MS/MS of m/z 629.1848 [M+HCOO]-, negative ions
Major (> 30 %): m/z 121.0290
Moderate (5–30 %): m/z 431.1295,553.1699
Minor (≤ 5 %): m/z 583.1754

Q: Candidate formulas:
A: C33H30F2N4S2 (-2.4 ppm), C24H33N4O11P (-3.0 ppm), C19H41N2O12PS2 (+4.7 ppm), C30H32O12 (-4.8 ppm), C18H34ClF4N8O3PS (+5.0 ppm); 372 CHNOPSFCl formulas within 5 ppm
Q: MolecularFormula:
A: C30H32O12
Q: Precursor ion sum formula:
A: C31H33O14-
Q: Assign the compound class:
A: Terpene glycosides
Q: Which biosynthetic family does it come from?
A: Terpenoids / Monoterpenoids
Q: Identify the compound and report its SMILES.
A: O(CC12C3OC4(O)CC(C)(O3)C1(OC1OC(COC(=O)c3ccccc3)C(O)C(O)C1O)CC42)C(=O)c1ccccc1
Q: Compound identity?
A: Benzoylpaeoniflorin
Q: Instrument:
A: Orbitrap ID-X
Q: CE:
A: NCE 15
